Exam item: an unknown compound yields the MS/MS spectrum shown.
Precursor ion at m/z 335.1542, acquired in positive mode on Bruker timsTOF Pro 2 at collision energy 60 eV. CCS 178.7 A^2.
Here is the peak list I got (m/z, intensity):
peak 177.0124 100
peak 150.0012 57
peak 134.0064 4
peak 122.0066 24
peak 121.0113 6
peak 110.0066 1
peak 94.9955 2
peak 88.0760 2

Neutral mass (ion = [M+H]+): 335.1542 - 1.0073 = 334.1469 Da.
With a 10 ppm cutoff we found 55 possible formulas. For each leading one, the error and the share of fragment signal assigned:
C10H21F3N4O5 +1.6 ppm, 83%
C16H22N4O2S +1.7 ppm, 100%
C11H23ClN8S +4.3 ppm, 68%
The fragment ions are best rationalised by C16H22N4O2S (delta +1.7 ppm, RDBE 8).
Going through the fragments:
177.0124 C8H5N2OS+, loss of C8H18N2O
134.0064 C7H4NS+, loss of C9H19N3O2
Bond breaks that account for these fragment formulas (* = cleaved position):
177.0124 *C(=O)c1c[nH]nc1-c1ccsc1
These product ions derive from CC(C)(CNC(=O)c1c[nH]nc1-c1ccsc1)N1CCOCC1, molecular formula C16H22N4O2S.
